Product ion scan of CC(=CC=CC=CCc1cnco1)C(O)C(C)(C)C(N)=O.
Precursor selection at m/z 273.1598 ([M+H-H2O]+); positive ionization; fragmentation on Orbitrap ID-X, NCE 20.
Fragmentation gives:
mass/charge | Intensity | assignment
228.1386 | 999 | C15H18NO+
186.0915 | 478 | C12H12NO+
256.1333 | 168 | C16H18NO2+
273.1600 | 154 | C16H21N2O2+
172.0759 | 89 | C11H10NO+
214.1228 | 79 | C14H16NO+
82.0286 | 65 | C4H4NO+
183.1171 | 63 | 
95.0855 | 59 | C7H11+
203.1182 | 54 | 
145.1013 | 54 | C11H13+
159.1169 | 40 | C12H15+
146.1090 | 38 | C11H14+
201.1275 | 31 | 
211.1117 | 29 | C15H15O+
173.0962 | 28 | C12H13O+
138.0912 | 26 | C8H12NO+
173.1328 | 26 | C13H17+
133.1012 | 24 | C10H13+
